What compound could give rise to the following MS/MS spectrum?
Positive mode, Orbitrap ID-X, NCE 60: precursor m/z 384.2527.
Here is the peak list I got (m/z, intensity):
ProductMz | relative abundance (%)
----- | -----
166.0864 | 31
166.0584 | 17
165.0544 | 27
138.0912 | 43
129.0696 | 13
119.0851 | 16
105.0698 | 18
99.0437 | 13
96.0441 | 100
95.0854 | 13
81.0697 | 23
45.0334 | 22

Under [M+H-2H2O]+, neutral M equals 384.2527 + 35.0139 = 419.2666 Da.
Tolerance 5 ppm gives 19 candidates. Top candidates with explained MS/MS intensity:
C24H37NO5 -1.5 ppm, 95%
C17H37N7O3S -3.1 ppm, 91%
C21H38FNO6 -4.2 ppm, 91%
Selected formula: C24H37NO5 (error -1.5 ppm, RDBE 7).
The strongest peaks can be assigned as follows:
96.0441 C5H6NO+, loss of C19H28O2
81.0697 C6H9+, loss of C18H25NO3
These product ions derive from CC1=CC2C=C(C)C(C)C3C(CC(C)C)NC(=O)C23C(=O)CC(O)C(O)C(O)CC1, molecular formula C24H37NO5.
Predicted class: Aspochalasins
Source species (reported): Aspergillus flavipes, Ericameria laricifolia
